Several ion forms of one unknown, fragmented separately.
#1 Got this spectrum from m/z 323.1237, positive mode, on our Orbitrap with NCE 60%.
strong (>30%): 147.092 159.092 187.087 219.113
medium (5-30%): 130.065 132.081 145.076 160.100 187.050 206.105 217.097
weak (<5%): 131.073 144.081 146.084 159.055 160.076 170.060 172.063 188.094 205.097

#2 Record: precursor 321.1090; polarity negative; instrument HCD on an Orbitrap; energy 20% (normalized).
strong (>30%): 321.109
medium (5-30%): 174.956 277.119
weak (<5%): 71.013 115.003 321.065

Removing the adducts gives 322.1164 from 323.1237 as [M+H]+; 322.1163 from 321.1090 as [M-H]-.
Q: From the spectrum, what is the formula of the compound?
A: C15H18N2O6
Q: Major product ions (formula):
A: from the [M+H]+ precursor, 219.113 C12H15N2O2+; 217.097 C12H13N2O2+; 187.087 C11H11N2O+; 159.092 C10H11N2+; 147.092 C9H11N2+
Q: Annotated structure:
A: COC(=O)N1CCCc2cc(NC(=O)COCC(=O)O)ccc21
